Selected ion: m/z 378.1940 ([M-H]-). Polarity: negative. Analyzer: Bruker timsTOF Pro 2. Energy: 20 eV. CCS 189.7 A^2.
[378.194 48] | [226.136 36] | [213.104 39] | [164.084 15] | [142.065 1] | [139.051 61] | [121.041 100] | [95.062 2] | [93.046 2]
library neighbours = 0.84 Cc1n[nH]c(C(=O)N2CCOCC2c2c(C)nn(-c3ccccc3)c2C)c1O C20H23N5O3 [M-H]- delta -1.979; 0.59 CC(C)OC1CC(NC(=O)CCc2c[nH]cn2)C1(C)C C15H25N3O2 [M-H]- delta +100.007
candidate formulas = C13H27ClFN9O (+0.4 ppm), C21H25N5O2 (+1.2 ppm), C15H31Cl2N7 (-1.4 ppm), C16H23F2N9 (-8.4 ppm); 43 CHNOPSFCl formulas within 10 ppm
formula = C21H25N5O2
smiles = Cc1nn(-c2ccccc2)c(C)c1C1COCCN1C(=O)CCc1ncc[nH]1
name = 1-[3-(3,5-dimethyl-1-phenyl-1H-pyrazol-4-yl)morpholin-4-yl]-3-(1H-imidazol-2-yl)propan-1-one
